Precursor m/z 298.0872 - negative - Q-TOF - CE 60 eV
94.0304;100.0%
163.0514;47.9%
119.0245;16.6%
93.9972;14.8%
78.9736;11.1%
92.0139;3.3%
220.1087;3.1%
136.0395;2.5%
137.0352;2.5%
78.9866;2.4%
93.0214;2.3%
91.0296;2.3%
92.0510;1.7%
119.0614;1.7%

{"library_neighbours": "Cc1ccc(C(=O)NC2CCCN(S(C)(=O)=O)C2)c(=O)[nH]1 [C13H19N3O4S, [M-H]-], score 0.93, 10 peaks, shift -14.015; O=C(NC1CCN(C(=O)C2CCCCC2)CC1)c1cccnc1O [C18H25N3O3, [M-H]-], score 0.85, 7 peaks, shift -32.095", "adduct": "[M-H]-", "formula": "C12H17N3O4S", "smiles": "CS(=O)(=O)N1CCCC(NC(=O)c2cccnc2O)C1"}
